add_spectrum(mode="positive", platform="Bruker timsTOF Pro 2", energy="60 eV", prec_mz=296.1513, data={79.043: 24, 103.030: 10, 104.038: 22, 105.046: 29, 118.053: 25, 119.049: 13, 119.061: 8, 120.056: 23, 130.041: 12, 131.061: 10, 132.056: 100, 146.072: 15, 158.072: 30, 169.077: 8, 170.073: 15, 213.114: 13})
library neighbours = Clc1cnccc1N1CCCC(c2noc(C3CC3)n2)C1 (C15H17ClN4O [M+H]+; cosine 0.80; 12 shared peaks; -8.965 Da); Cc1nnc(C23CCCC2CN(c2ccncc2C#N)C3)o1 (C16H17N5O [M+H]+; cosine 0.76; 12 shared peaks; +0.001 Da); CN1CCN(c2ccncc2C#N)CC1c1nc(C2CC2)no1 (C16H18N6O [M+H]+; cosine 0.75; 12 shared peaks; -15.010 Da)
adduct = [M+H]+
candidate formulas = C13H18FN5O2 (-1.5 ppm), C16H17N5O (+2.4 ppm), C15H22ClN3O (-3.8 ppm), C13H27ClNO2P (-9.4 ppm), C10H22ClN5O3 (+9.8 ppm); 21 CHNOPSFCl formulas within 10 ppm
formula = C16H17N5O
rdbe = 11
smiles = n1oc(C2CC2)nc1C1CCCN(c2ccncc2C#N)C1
